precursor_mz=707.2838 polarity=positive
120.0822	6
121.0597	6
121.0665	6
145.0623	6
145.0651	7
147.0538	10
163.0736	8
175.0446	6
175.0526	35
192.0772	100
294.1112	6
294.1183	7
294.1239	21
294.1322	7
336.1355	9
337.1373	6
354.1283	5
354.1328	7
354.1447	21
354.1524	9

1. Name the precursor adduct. [2M+H]+
2. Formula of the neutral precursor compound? C19H19N3O4
3. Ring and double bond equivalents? 12
4. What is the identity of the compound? 3-(2-methylphenyl)-3-[2-(2-oxo-2,3-dihydro-1H-1,3-benzodiazol-1-yl)acetamido]propanoic acid
5. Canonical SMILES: Cc1ccccc1C(CC(=O)O)NC(=O)Cn1c(=O)[nH]c2ccccc21
6. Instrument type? Bruker timsTOF Pro 2
7. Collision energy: 40 eV
8. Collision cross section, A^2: 258.5
